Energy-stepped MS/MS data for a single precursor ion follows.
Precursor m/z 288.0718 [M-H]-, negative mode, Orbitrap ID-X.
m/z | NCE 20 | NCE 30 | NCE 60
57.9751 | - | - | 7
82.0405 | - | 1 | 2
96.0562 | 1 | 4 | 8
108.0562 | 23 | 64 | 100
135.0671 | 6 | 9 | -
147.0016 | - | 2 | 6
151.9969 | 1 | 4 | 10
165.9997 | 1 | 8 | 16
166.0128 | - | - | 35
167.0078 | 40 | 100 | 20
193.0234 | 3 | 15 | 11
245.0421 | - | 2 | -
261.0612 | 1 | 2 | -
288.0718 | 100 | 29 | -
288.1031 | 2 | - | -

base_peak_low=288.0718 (C13H11FN5S-); base_peak_high=108.0562 (C5H6N3-)
{"fragments": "193.0234 C9H6FN2S-, 167.0078 C7H4FN2S-, 166.0128 C8H5FNS-, 165.9997 C7H3FN2S-, 151.9969 C7H3FNS-, 108.0562 C5H6N3-", "formula": "C13H12FN5S", "smiles": "c1(C)nc(C2CN(c3nc4cccc(F)c4s3)C2)n[nH]1"}
